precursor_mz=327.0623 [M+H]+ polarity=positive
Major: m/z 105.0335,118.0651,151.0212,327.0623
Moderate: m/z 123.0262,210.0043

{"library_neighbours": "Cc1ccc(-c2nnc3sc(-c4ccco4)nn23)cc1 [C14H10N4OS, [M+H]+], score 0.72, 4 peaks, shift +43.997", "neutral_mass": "326.0548", "formula": "C17H14N2OS2", "precursor_ion": "C17H15N2OS2+", "fragments": "151.0212 C8H7OS+, 123.0262 C7H7S+, 105.0335 C7H5O+", "diagnostic_ions": "105.0335 = benzoyl", "rdbe": "12", "groups": "ketone, thioether, benzene ring", "smiles": "Cc1ccccc1-c1nsc(SCC(=O)c2ccccc2)n1", "instrument": "Orbitrap ID-X", "collision_energy": "20% (normalized)"}
